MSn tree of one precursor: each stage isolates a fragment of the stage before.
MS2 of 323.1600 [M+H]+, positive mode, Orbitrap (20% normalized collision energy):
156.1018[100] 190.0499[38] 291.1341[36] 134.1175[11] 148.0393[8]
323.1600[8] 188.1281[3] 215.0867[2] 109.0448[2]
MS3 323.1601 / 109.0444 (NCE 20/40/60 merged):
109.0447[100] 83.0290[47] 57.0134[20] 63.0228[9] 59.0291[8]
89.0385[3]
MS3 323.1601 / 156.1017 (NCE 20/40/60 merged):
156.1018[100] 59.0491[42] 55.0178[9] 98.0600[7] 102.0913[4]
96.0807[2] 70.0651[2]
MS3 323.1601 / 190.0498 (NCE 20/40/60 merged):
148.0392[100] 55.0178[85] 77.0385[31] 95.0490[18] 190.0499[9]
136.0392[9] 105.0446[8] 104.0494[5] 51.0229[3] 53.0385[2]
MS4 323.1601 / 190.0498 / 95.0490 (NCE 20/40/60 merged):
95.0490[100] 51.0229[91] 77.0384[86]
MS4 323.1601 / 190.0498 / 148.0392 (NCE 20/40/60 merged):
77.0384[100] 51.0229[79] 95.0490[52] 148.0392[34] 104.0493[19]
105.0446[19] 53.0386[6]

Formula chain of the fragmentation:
C16H23N2O5+, minus C8H9NO3 gives C8H14NO2+
C16H23N2O5+, minus C6H15NO2 gives C10H8NO3+, minus C2H2O gives C8H6NO2+
Formula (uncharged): C16H22N2O5. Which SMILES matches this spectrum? COCCN(CCOC)C(=O)CCn1c(=O)oc2ccccc21.
